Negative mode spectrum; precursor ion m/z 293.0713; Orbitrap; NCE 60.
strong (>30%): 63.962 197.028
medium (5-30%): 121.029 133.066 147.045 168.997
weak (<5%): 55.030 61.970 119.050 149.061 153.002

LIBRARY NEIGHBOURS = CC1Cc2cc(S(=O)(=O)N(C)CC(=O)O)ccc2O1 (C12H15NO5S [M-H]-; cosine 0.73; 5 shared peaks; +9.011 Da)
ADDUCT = [M-H]-
CANDIDATE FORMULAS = C12H14N4O3S (-0.3 ppm), C12H11F5N2O (-2.0 ppm), C20H10N2O (-2.5 ppm), C9H12F2N4O5 (+3.4 ppm); 25 CHNOPSFCl formulas within 5 ppm
FORMULA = C12H14N4O3S
PRECURSOR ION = C12H13N4O3S-
GROUPS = sulfonamide; benzene ring
SMILES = Cn1nncc1NS(=O)(=O)c1ccc2c(c1)CCCO2
